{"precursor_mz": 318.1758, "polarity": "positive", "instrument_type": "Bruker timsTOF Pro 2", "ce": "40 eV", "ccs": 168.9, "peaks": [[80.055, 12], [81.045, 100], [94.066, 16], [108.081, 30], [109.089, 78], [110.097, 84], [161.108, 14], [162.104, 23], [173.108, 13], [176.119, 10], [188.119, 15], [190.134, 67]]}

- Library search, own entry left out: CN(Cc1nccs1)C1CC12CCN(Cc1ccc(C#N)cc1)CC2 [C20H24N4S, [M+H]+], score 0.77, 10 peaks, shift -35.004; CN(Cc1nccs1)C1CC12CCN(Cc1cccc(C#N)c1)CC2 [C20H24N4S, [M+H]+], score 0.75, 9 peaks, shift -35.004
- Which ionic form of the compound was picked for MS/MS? [M+H]+
- Deduce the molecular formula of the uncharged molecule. C16H23N5S
- Assign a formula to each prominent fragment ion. 110.097 C7H12N+, 109.089 C7H11N+, 81.045 C4H5N2+
- Output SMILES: CN(Cc1nccs1)C1CC12CCN(Cc1cc[nH]n1)CC2
